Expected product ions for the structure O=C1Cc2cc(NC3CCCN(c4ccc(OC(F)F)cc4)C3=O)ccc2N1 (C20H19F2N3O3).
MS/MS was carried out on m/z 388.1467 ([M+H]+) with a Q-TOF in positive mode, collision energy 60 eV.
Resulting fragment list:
peaks = [
    (104.0500,52),
    (105.0453,106),
    (119.0608,377),
    (120.0686,999),
    (130.0655,52),
    (131.0648,47),
    (132.0448,91),
    (144.0809,62),
    (145.0828,173),
    (147.0580,57),
    (148.0634,651),
    (158.0849,74),
    (159.0553,143),
    (162.0920,89),
    (170.0417,177),
    (172.0613,73),
    (173.1078,172),
    (185.0711,151),
    (201.1025,194),
    (212.0885,308)
]
